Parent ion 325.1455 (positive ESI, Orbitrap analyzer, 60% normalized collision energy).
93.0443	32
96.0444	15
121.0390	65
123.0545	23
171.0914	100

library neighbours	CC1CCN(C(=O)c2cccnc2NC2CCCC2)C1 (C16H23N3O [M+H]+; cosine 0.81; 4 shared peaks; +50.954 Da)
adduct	[M+H]+
formula	C18H17FN4O
fragments	93.0443 C5H5N2+
smiles	Fc1cccc(-c2noc(-c3cccnc3NC3CCCC3)n2)c1
name	N-cyclopentyl-3-[3-(3-fluorophenyl)-1,2,4-oxadiazol-5-yl]pyridin-2-amine
